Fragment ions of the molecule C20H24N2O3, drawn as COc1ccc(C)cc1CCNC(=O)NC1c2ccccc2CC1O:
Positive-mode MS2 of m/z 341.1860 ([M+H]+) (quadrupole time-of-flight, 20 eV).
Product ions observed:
strong (>30%): 133.065 149.096 150.092 192.102 209.129
medium (5-30%): 166.123 341.185
